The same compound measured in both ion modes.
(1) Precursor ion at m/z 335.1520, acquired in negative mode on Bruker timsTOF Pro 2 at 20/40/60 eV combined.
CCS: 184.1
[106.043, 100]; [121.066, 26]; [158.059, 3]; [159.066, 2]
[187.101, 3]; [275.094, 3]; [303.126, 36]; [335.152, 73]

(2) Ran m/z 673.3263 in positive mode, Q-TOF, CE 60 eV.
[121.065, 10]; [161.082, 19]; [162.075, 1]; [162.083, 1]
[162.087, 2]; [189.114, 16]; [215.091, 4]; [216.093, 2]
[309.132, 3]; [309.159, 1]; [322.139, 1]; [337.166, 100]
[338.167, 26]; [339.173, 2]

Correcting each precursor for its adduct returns 336.1593 from 335.1520 as [M-H]-; 336.1595 from 673.3263 as [2M+H]+.
{"formula": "C19H20N4O2", "fragments": "from the [2M+H]+ precursor, 337.166 C19H21N4O2+; 215.091 C11H11N4O+; 189.114 C10H13N4+; 161.082 C8H9N4+; 121.065 C8H9O+", "smiles": "CCn1cnnc1-c1cccc(NC(=O)Cc2ccccc2OC)c1", "name": "N-[3-(4-ethyl-4H-1,2,4-triazol-3-yl)phenyl]-2-(2-methoxyphenyl)acetamide"}
